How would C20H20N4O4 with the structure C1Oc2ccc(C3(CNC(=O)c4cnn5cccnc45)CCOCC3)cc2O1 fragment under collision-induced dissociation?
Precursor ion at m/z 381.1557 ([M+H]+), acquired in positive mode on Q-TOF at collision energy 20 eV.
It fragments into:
BIG PEAKS, above 30% of base peak at m/z 146.0354 381.1566.
MID-SIZE PEAKS, 5-30% at m/z 163.0619 201.0917 259.1200.
SMALL PEAKS, below 5% at m/z 173.0601 219.1019.
Ion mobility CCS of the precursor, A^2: 189.8
